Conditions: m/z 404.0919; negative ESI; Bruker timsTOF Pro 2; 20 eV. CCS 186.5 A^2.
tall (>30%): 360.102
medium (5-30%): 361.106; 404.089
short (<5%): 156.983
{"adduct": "[M+HCOO]-", "neutral_mass": "359.0940", "candidate_formulas": "C20H14ClN5 (-0.2 ppm), C17H17N3O4S (-0.8 ppm), C21H9N7 (+4.9 ppm), C13H13N9O2S (+6.7 ppm); 105 CHNOPSFCl formulas within 10 ppm", "formula": "C17H17N3O4S", "rdbe": "11", "groups": "alcohol, sulfonamide, benzene ring, pyridine, piperidine", "smiles": "O=S(=O)(c1cnc2onc(-c3ccccc3)c2c1)N1CCC(O)CC1"}
